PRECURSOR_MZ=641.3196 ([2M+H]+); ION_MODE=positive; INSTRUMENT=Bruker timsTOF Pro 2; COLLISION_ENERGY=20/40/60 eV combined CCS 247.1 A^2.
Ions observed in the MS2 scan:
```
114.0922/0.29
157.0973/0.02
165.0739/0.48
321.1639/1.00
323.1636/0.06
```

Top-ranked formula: C17H24N2O2S
Fragment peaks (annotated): 165.0739 C10H13S+, 114.0922 C6H12NO+
Report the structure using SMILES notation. C1(NC(=O)NC(C)c2ccc(SCC)cc2)CC2CCC1O2
Name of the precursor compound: 1-{1-[4-(ethylsulfanyl)phenyl]ethyl}-3-{7-oxabicyclo[2.2.1]heptan-2-yl}urea
